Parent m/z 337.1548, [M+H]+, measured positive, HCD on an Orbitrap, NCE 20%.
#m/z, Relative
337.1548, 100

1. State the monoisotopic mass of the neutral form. 336.1474
2. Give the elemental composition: C20H20N2O3
3. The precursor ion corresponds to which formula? C20H21N2O3+
4. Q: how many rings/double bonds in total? 12
